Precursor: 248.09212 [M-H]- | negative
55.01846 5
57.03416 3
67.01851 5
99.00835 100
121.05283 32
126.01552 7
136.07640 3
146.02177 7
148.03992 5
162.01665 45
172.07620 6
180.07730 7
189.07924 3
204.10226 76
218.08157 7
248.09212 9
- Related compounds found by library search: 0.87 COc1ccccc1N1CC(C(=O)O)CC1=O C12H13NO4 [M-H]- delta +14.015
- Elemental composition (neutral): C13H15NO4
- Major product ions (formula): 204.10226 C12H14NO2-, 121.05283 C7H7NO-, 99.00835 C4H3O3-
- What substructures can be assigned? carboxylic acid; lactam; methoxy; benzene ring
- Please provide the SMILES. COc1ccc(C)cc1N1CC(C(=O)O)CC1=O
- Which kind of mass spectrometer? Orbitrap ID-X
- Energy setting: NCE 30%
